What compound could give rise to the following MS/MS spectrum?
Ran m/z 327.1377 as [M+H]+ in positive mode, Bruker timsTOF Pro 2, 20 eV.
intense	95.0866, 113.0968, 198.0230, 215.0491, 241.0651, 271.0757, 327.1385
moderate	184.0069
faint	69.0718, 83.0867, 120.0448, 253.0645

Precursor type [M+H]+; M(neutral) = 327.1377 - 1.0073 = 326.1304 Da.
Of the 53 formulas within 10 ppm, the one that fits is C15H22N2O4S (+1.2 ppm, RDBE 6).
Formulas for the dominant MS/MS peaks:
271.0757 C11H15N2O4S+, loss of C4H8
215.0491 C8H11N2O3S+, loss of C7H12O
198.0230 C8H8NO3S+, loss of C7H15NO
113.0968 C7H13O+, loss of C8H10N2O3S
95.0866 C7H11+, loss of C8H12N2O4S
Which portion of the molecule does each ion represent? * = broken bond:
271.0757 *OCCC(*)NC(=O)c1cccc(S(=O)(=O)NC)c1
215.0491 *NC(=O)c1cccc(S(=O)(=O)NC)c1
198.0230 *C(=O)c1cccc(S(=O)(=O)NC)c1
113.0968 *C1CCOC(C)(C)C1
Our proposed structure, CNS(=O)(=O)c1cccc(C(=O)NC2CCOC(C)(C)C2)c1, matches the formula C15H22N2O4S.
Any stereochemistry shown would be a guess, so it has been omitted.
